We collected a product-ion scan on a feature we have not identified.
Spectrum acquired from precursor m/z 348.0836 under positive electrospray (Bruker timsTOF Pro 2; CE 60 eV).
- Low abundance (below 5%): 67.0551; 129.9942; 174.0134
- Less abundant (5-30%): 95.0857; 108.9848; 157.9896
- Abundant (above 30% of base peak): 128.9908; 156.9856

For [M+H]+ the neutral molecule weighs 348.0836 - 1.0073 = 347.0763.
Exam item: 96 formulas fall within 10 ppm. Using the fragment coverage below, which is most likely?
C12H13F3N5O2P +1.2 ppm, 100%
C11H20F2NO5PS -1.3 ppm, 100%
C15H19ClFNO3S +1.4 ppm, 100%
C14H19FNO4PS +2.0 ppm, 100%
C11H12F3N7OS -3.7 ppm, 100%
The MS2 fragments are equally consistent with C15H19ClFNO3S and with C12H13F3N5O2P; C15H19ClFNO3S is the formula (+1.4 ppm, RDBE 6).
Taking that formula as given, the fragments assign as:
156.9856 C7H3ClFO+, loss of C8H17NO2S
128.9908 C6H3ClF+, loss of C9H17NO3S
95.0857 C7H11+, loss of C8H9ClFNO3S
Annotated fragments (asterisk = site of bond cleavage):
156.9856 *C(=O)c1ccc(F)cc1Cl
128.9908 *c1ccc(F)cc1Cl
95.0857 *CC1CCC(*)CC1
What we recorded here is 2-chloro-4-fluoro-N-[4-(methanesulfonylmethyl)cyclohexyl]benzamide, with formula C15H19ClFNO3S and SMILES N(C(=O)c1ccc(F)cc1Cl)C1CCC(CS(C)(=O)=O)CC1.
